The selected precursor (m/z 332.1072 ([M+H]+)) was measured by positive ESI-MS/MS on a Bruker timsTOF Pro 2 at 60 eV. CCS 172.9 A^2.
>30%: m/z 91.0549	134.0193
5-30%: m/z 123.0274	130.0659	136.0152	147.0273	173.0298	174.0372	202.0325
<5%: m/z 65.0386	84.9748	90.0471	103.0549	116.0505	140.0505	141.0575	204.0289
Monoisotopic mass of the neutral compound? 331.0991. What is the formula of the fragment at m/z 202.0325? C11H8NOS+. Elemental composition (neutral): C16H17N3O3S. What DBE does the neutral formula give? 10. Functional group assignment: amide, benzene ring, morpholine, thiazole. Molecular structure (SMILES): NC(=O)C1CN(C(=O)c2csc(Cc3ccccc3)n2)CCO1. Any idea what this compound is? 4-(2-benzyl-1,3-thiazole-4-carbonyl)morpholine-2-carboxamide.
